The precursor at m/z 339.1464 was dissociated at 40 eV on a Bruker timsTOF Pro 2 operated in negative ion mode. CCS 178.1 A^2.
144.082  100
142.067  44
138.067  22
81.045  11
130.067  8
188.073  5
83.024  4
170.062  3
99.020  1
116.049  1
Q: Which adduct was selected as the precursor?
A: [M-H]-
Q: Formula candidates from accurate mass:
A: C18H20N4O3 (+0.4 ppm), C15H24ClF3N2O (+2.2 ppm), C14H24F3N2O2P (+2.7 ppm); 50 CHNOPSFCl formulas within 10 ppm
Q: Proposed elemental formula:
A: C18H20N4O3
Q: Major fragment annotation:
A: 144.082 C10H10N-; 142.067 C10H8N-; 138.067 C6H8N3O-; 130.067 C9H8N-; 83.024 C3H3N2O-; 81.045 C4H5N2-
Q: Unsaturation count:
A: 11
Q: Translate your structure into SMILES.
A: Cc1nnc(C2COCCN2C(=O)Cc2c[nH]c3c(C)cccc23)o1
